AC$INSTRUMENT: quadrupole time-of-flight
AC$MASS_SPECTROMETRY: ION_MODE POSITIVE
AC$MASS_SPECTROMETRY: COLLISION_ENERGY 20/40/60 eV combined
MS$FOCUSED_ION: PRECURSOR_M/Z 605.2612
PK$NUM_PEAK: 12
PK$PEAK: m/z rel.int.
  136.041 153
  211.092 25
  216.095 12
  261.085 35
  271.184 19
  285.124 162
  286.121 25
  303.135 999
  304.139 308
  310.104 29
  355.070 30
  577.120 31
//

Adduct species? [2M+H]+
MolecularFormula: C16H18N2O4
RDBE: 9
Report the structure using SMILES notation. COc1cc(C)c(NC(=O)c2ccc(C)[nH]c2=O)cc1OC
